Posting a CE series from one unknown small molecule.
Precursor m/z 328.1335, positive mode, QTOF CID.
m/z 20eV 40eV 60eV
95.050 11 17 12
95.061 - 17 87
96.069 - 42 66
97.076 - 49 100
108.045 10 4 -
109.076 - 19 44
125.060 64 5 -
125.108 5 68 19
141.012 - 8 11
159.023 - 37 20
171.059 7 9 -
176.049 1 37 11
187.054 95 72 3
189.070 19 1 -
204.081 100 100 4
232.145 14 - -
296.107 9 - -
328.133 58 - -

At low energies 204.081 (C7H14N3O2S+) dominates the spectrum; 97.076 (C5H9N2+) does so at high energies.
{"adduct": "[M+H]+", "fragments": "204.081 C7H14N3O2S+, 189.070 C7H13N2O2S+, 187.054 C7H11N2O2S+, 159.023 C5H7N2O2S+, 141.012 C5H5N2OS+, 125.108 C7H13N2+, 125.060 C7H9O2+, 109.076 C6H9N2+", "formula": "C14H21N3O4S", "smiles": "CCn1nc(C)c(S(=O)(=O)NC(COC)c2ccco2)c1C", "name": "1-ethyl-N-[1-(furan-2-yl)-2-methoxyethyl]-3,5-dimethyl-1H-pyrazole-4-sulfonamide"}
